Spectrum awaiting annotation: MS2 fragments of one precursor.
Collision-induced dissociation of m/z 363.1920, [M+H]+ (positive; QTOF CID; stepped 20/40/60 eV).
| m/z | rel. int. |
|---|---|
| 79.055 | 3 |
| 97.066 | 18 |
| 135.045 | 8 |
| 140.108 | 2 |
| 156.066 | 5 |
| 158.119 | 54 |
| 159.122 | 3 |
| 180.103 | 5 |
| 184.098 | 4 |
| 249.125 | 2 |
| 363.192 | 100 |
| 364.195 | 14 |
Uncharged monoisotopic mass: 362.1842
Seeing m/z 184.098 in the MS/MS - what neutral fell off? C10H13NO2
Which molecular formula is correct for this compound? C19H26N2O5
Which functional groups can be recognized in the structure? urea; benzene ring; morpholine
Connectivity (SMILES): O=C(NCCC1COc2ccccc2O1)N1CCOC2(CCOCC2)C1
